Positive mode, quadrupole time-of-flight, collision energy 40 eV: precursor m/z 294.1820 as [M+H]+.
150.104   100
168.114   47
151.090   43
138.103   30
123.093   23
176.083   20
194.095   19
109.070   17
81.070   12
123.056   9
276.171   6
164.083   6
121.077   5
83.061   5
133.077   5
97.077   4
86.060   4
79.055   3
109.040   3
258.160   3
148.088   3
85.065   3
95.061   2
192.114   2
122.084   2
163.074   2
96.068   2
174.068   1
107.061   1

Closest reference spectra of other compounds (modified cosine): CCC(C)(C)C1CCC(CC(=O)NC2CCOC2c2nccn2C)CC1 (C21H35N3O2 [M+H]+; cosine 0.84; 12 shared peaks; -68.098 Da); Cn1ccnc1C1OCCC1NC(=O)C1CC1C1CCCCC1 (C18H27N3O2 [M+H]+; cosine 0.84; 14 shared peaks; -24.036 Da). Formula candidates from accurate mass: C8H23N9OS (+0.3 ppm), C15H23N3O3 (+2.7 ppm), C14H28ClNO3 (-3.6 ppm), C15H26ClF2N (+8.7 ppm); 14 CHNOPSFCl formulas within 10 ppm. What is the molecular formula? C15H23N3O3. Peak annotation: 168.114 C8H14N3O+, 150.104 C8H12N3+, 138.103 C7H12N3+. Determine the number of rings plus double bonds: 6. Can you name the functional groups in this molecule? amide; alcohol; imidazole. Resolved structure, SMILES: Cn1ccnc1C1OCCC1NC(=O)CC1(O)CCCC1.
